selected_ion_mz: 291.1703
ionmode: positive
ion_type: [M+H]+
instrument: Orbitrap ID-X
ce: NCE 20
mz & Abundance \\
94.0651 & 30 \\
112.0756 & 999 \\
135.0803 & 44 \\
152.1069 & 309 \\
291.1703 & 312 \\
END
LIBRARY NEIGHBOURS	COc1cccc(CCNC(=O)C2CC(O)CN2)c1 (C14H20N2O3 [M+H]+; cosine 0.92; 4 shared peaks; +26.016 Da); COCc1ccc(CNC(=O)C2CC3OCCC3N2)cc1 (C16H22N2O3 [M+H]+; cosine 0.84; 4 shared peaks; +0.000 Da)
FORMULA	C16H22N2O3
PRECURSOR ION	C16H23N2O3+
GROUPS	amide, methoxy, secondary amine, benzene ring, pyrrolidine
NAME	rac-(3aR,5R,6aR)-N-[2-(3-methoxyphenyl)ethyl]-hexahydro-2H-furo[3,2-b]pyrrole-5-carboxamide
SMILES	COc1cccc(CCNC(=O)C2CC3OCCC3N2)c1
